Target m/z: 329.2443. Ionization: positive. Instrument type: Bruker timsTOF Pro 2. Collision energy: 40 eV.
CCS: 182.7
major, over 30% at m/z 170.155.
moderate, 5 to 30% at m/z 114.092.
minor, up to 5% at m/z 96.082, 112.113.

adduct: [M+H]+
formula: C17H32N2O4
smiles: CC(C)CC(NC(=O)C(C(C)C)N1CC(C)OC(C)C1)C(=O)O
